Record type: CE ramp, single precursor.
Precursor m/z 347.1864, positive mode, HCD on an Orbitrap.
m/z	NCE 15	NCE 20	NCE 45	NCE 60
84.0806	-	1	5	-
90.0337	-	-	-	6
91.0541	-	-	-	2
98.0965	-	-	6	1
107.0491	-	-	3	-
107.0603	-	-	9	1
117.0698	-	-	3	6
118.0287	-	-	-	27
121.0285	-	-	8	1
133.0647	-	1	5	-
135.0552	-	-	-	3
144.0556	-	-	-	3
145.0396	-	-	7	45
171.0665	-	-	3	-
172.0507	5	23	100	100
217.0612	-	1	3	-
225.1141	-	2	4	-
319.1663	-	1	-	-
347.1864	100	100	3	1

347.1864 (C21H23N4O+) dominates at low energy and 172.0507 (C9H6N3O+) at high energy.
Fragmented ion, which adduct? [M+H]+. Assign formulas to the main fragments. 172.0507 C9H6N3O+; 118.0287 C7H4NO+. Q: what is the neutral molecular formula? C21H22N4O. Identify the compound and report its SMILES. CC1(c2ccccc2)CCN(C(=O)c2ccc(-n3cncn3)cc2)CC1.
